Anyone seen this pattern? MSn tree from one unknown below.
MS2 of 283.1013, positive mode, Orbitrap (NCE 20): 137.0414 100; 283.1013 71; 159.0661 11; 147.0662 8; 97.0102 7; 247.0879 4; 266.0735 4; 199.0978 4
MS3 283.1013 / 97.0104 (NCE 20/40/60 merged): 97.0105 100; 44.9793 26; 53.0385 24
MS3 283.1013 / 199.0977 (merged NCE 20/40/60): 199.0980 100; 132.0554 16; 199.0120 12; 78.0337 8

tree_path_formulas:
C15H15N4S+, minus C10H10N4 gives C5H5S+
C15H15N4S+, minus C4H4S gives C11H11N4+
Q: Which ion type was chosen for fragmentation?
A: [M+H-H2O]+
Q: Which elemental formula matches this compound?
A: C15H16N4OS
Q: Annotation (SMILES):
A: CC(O)(CNc1ncnc2cnccc12)Cc1ccsc1
